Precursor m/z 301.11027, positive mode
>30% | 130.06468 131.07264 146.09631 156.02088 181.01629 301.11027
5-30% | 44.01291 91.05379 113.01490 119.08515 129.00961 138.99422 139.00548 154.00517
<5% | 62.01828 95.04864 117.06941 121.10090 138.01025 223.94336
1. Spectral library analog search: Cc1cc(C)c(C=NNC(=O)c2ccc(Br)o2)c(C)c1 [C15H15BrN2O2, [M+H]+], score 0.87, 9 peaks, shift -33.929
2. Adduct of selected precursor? [M+H]+
3. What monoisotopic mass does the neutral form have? 300.1029
4. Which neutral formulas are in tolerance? C17H17ClN2O (+0.2 ppm), C15H13FN4O2 (+2.5 ppm), C15H16N4OS (-5.0 ppm); 19 CHNOPSFCl formulas within 5 ppm
5. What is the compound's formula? C17H17ClN2O
6. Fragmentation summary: 181.01629 C8H6ClN2O+; 156.02088 C7H7ClNO+; 146.09631 C10H12N+; 138.99422 C7H4ClO+; 131.07264 C9H9N+; 130.06468 C9H8N+; 119.08515 C9H11+; 91.05379 C7H7+
7. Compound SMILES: Cc1cc(C)c(C=NNC(=O)c2cccc(Cl)c2)c(C)c1
8. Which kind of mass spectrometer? Orbitrap ID-X
9. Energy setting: NCE 20/30/60 merged
